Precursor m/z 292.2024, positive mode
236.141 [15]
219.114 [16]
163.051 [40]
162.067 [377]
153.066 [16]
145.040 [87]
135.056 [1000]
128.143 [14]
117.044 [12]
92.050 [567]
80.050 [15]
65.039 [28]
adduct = [M+H]+
candidate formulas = C9H25N9S (-0.8 ppm), C16H25N3O2 (+1.5 ppm), C13H26FN3O3 (-2.4 ppm), C14H30NO3P (-4.1 ppm), C14H24F3N3 (+9.9 ppm); 8 CHNOPSFCl formulas within 10 ppm
formula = C16H25N3O2
precursor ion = C16H26N3O2+
fragments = 163.051 C8H7N2O2+, 162.067 C8H8N3O+, 145.040 C8H5N2O+, 135.056 C7H7N2O+, 92.050 C6H6N+
smiles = C(C)CCN(CCCC)C(=O)c1cc(C)c(C(N)=O)cn1
name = N2,N2-dibutyl-4-methylpyridine-2,5-dicarboxamide
instrument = Bruker timsTOF Pro 2
collision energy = 40 eV
ccs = 177.4
